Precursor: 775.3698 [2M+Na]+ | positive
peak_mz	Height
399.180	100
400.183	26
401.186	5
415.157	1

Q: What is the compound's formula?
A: C22H24N4O2
Q: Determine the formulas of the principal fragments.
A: 399.180 C22H24N4NaO2+
Q: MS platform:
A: Bruker timsTOF Pro 2
Q: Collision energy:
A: 40 eV
Q: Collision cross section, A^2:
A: 272.2
